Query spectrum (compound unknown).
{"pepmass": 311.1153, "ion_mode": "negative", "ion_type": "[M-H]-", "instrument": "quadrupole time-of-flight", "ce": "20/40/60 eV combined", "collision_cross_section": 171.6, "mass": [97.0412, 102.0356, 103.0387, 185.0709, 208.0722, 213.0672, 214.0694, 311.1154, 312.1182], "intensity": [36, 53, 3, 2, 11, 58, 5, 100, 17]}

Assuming [M-H]-, subtracting the adduct gives 311.1153 + 1.0073 = 312.1226 Da for the neutral.
Formula: C16H16N4O3, +1.1 ppm, RDBE 11 (one of 41 candidates at 10 ppm).
Product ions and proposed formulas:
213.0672 C12H9N2O2-, loss of C4H6N2O
208.0722 C9H10N3O3-, loss of C7H5N
102.0356 C7H4N-, loss of C9H11N3O3
97.0412 C4H5N2O-, loss of C12H10N2O2
Suggested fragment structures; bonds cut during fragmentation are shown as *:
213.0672 *C1COCC1NC(=O)c1ccc(C#N)cc1
208.0722 *C(=O)NC1COCC1Oc1cnn(C)c1
102.0356 *c1ccc(C#N)cc1
97.0412 *Oc1cnn(C)c1
Structure: Cn1cc(OC2COCC2NC(=O)c2ccc(C#N)cc2)cn1 (C16H16N4O3).
